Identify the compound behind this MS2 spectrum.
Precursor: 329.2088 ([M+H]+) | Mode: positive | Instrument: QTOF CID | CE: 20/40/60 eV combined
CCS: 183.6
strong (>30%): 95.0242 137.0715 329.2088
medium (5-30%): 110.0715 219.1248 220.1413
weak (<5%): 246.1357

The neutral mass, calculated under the [M+H]+ assumption, is 329.2088 - 1.0073 = 328.2015 Da.
Formula: C17H24N6O, +1.1 ppm, RDBE 9 (one of 26 candidates at 10 ppm).
How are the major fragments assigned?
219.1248 C11H15N4O+, loss of C6H10N2
137.0715 C7H9N2O+, loss of C10H16N4
110.0715 C5H8N3+, loss of C12H17N3O
95.0242 C4H3N2O+, loss of C13H22N4
What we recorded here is N-methyl-N-{1-[1-(propan-2-yl)-1H-pyrazole-4-carbonyl]piperidin-4-yl}pyridazin-3-amine, with formula C17H24N6O and SMILES CC(C)n1cc(C(=O)N2CCC(N(C)c3cccnn3)CC2)cn1.
